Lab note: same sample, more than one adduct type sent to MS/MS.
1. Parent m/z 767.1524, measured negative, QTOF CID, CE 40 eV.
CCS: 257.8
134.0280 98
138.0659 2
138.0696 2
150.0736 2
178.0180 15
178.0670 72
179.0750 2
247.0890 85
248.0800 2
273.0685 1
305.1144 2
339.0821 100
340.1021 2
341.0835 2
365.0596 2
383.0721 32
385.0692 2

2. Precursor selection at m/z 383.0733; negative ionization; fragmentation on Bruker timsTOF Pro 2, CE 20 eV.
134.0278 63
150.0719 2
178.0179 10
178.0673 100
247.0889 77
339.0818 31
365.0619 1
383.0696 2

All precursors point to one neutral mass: 384.0798 from 767.1524 as [2M-H]-; 384.0806 from 383.0733 as [M-H]-.
FORMULA	C16H17FN2O6S
FRAGMENTS	from the [2M-H]- precursor, 383.0721 C16H16FN2O6S-; 339.0821 C15H16FN2O4S-; 247.0890 C13H12FN2O2-; 178.0670 C10H9FNO-; 134.0280 C4H8NO2S-
SMILES	O=C(O)C1CS(=O)(=O)CCN1C(=O)C1CCN(c2ccc(F)cc2)C1=O
NAME	4-[1-(4-fluorophenyl)-2-oxopyrrolidine-3-carbonyl]-1,1-dioxo-1lambda6-thiomorpholine-3-carboxylic acid
